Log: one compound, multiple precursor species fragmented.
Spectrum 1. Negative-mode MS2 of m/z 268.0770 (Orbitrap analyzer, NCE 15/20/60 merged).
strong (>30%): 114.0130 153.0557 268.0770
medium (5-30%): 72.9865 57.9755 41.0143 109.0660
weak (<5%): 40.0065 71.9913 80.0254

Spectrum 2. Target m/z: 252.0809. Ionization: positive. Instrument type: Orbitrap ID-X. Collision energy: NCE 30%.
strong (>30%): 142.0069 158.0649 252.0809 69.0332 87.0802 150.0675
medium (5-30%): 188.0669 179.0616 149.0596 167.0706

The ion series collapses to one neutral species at 269.0843 from 268.0770 as [M-H]-; 269.0842 from 252.0809 as [M+H-H2O]+.
Question: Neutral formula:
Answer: C11H15N3O3S
Question: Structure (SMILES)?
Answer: s1c(C)nnc1NC(=O)C1CCCCC1C(=O)O
